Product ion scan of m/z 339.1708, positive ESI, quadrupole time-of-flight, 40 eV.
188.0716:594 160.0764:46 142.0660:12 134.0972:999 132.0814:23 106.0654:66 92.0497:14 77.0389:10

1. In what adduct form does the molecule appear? [M+H]+
2. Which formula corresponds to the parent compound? C20H22N2O3
3. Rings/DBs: 11
4. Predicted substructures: ester, lactam, benzene ring, pyridine
5. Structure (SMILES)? c1(C(=O)OCCCc2cccc(C)n2)ccc2c(c1)CCC(=O)N2C
